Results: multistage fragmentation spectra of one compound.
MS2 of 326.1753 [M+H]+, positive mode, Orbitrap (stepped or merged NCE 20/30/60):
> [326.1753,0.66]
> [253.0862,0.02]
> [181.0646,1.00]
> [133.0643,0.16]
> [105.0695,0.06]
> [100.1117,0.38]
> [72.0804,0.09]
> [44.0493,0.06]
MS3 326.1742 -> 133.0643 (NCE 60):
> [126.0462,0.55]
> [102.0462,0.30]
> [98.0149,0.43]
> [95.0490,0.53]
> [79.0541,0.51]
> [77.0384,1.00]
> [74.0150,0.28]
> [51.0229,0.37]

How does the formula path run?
C20H24NO3+ -(C11H15NO2)-> C9H9O+
1. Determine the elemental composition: C20H23NO3
2. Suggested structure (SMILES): CCN(CC)CCOC(=O)C1c2ccccc2Oc2ccccc21
